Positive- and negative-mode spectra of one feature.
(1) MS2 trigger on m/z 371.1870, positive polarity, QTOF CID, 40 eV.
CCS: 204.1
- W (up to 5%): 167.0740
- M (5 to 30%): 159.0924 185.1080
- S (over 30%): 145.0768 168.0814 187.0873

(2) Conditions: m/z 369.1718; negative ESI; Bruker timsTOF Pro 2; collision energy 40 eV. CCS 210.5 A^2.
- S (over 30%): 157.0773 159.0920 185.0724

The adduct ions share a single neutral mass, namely 370.1797 from 371.1870 as [M+H]+, 370.1791 from 369.1718 as [M-H]-.
Question: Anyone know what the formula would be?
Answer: C23H22N4O
Question: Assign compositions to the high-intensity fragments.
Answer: from the [M+H]+ precursor, 187.0873 C11H11N2O+; 185.1080 C12H13N2+; 168.0814 C12H10N+; 159.0924 C10H11N2+; 145.0768 C9H9N2+
Question: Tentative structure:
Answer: Cc1cccc2[nH]c(CCC(=O)NCc3ccc(-c4ccncc4)cc3)nc12
Question: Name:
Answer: 3-(4-methyl-1H-1,3-benzodiazol-2-yl)-N-{[4-(pyridin-4-yl)phenyl]methyl}propanamide
